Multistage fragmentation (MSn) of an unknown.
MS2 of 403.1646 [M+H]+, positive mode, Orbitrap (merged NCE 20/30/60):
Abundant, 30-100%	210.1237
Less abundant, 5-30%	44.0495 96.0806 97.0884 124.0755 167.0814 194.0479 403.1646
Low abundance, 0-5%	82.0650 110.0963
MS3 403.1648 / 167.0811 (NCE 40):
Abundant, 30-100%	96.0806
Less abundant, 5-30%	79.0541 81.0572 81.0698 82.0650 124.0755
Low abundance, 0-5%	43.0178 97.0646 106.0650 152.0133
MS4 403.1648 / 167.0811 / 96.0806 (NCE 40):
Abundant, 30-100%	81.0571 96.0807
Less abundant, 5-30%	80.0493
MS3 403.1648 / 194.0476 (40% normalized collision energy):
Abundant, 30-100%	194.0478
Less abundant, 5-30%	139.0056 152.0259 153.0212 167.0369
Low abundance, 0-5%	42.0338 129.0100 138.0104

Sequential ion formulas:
C19H24ClN6O2+, minus C11H13ClN4 gives C8H11N2O2+, minus C2HNO2 gives C6H10N+
C19H24ClN6O2+, minus C10H15N3O2 gives C9H9ClN3+
Neutral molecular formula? C19H23ClN6O2
Output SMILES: Cn1c(CN2CCC(C3(C)NC(=O)NC3=O)CC2)nnc1-c1ccc(Cl)cc1
